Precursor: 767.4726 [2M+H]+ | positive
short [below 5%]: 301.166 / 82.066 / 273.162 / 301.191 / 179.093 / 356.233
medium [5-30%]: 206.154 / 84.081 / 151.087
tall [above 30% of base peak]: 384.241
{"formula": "C21H29N5O2", "smiles": "c1(C)ccc(C)c(OC2CCN(C(=O)c3cn(C4CCNCC4)nn3)CC2)c1", "instrument": "Bruker timsTOF Pro 2", "collision_energy": "stepped 20/40/60 eV", "ccs": "294.7"}
